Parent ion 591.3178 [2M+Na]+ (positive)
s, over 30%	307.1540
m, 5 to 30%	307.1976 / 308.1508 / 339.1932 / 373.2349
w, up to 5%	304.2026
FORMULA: C16H20N4O
PRECURSOR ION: C32H40N8NaO2+
RDBE: 9
INSTRUMENT: Bruker timsTOF Pro 2
COLLISION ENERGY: 40 eV
CCS: 290.9
